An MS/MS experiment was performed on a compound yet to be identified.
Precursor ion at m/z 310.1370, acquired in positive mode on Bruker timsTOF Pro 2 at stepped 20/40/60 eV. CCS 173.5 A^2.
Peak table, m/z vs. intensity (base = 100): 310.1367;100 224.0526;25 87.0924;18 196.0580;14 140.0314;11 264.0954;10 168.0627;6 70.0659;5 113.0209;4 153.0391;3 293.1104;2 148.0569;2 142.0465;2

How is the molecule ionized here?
[M+H]+
Any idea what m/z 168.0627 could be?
C9H8F2N+
If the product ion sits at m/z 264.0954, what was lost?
C2H6O
What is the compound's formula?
C15H17F2N3O2
Calculate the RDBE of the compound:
8
Canonical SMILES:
NC1CCN(C(=O)C2CCN(c3ccc(F)c(F)c3)C2=O)C1
Name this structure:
3-(3-aminopyrrolidine-1-carbonyl)-1-(3,4-difluorophenyl)pyrrolidin-2-one
